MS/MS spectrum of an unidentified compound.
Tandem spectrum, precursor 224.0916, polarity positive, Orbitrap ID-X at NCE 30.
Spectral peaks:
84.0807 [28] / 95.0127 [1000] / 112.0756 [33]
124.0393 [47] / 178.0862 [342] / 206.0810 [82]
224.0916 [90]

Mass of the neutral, [M+H]+ basis: 224.0916 - 1.0073 = 223.0843 Da
3 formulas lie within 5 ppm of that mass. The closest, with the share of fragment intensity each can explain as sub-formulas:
C9H15F2NOS +0.4 ppm, 9%
C11H13NO4 -0.6 ppm, 100%
C6H14ClN5O2 +3.2 ppm, 4%
m/z 95.0127 fits C11H13NO4 (as C5H3O2+) and rules out C9H15F2NOS.
Looks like C11H13NO4 is the answer: fragments fit, -0.6 ppm, RDBE 6.
Assigned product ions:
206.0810 C11H12NO3+, loss of water (H2O)
178.0862 C10H12NO2+, loss of formic acid (or H2O + CO) (CH2O2)
124.0393 C6H6NO2+, loss of C5H8O2
112.0756 C6H10NO+, loss of C5H4O3
95.0127 C5H3O2+, loss of C6H11NO2
Solution: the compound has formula C11H13NO4 and SMILES c1ccc(C(=O)N2CCC(C(=O)O)CC2)o1.
